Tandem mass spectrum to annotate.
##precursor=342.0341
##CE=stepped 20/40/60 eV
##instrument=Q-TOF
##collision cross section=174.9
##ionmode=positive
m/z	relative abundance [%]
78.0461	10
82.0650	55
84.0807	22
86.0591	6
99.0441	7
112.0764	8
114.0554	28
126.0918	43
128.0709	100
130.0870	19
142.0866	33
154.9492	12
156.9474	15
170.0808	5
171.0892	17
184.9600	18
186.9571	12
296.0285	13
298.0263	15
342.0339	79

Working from [M+H]+: M = 342.0341 - 1.0073 = 341.0268 Da.
The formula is C14H16BrNO4 (+1.6 ppm, RDBE 7).
Working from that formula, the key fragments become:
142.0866 C7H12NO2+, loss of C7H5BrO2
128.0709 C6H10NO2+, loss of C8H7BrO2
126.0918 C7H12NO+, loss of C7H5BrO3
114.0554 C5H8NO2+, loss of C9H9BrO2
82.0650 C5H8N+, loss of C9H9BrO4
Explained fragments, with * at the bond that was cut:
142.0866 *OCC(=O)N1CCC(*)CC1
128.0709 *N1CCC(C(=O)O)CC1
126.0918 *CC(=O)N1CCC(*)CC1
82.0650 *C1CCN(*)CC1
Formula C14H16BrNO4 - structure c1(Br)ccc(OCC(=O)N2CCC(C(=O)O)CC2)cc1.
